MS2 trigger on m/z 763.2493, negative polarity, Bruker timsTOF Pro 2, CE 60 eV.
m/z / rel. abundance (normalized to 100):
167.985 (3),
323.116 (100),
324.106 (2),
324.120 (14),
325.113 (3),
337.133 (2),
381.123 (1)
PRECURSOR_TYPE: [2M-H]-. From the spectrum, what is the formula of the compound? C18H23ClN2O5. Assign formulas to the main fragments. 323.116 C16H20ClN2O3-; 167.985 C7H3ClNO2-. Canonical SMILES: O=C(O)COc1ccc(NC(=O)C2COCCN2C2CCCC2)cc1Cl.
